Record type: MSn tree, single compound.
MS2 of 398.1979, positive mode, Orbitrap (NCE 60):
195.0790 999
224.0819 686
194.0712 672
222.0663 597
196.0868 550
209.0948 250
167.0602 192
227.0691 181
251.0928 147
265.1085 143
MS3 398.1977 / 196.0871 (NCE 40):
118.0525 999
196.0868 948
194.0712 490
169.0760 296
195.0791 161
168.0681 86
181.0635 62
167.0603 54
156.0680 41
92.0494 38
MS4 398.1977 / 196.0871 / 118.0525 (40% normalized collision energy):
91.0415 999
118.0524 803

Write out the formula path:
C24H24N5O+, minus C12H14N2O gives C12H10N3+, minus C5H4N gives C7H6N2+
1. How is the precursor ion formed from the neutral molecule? [M+H]+
2. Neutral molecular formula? C24H23N5O
3. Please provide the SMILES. Cc1ccccc1N1CCN(C(=O)c2ccc(-n3cnc4ccccc43)nc2)CC1
